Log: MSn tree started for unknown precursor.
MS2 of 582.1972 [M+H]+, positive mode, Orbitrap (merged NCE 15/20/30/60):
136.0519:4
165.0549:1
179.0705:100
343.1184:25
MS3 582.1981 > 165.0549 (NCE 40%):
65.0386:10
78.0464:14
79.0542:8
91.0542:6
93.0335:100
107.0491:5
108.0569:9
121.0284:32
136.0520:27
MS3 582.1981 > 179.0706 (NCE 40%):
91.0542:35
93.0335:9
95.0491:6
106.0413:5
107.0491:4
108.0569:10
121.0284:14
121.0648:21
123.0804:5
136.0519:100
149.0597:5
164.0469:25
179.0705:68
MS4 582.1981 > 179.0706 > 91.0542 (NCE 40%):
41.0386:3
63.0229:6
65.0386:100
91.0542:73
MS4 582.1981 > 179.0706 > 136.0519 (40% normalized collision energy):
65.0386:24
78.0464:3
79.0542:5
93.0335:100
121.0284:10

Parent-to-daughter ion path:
C30H32NO11+ -(C21H23NO8)-> C9H9O3+
C30H32NO11+ -(C20H21NO8)-> C10H11O3+ -(C3H4O3)-> C7H7+
C30H32NO11+ -(C20H21NO8)-> C10H11O3+ -(C2H3O)-> C8H8O2+
Question: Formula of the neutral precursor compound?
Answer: C30H31NO11
Question: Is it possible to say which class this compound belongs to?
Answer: Depsides and depsidones
Question: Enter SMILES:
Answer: COc1cc(C)c(C(=O)Oc2cc(C)c(C(=O)Oc3cc(C)c(C(=O)NC(C)C(=O)O)c(O)c3)c(OC)c2)c(OC)c1
Question: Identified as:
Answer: Amidepsine E
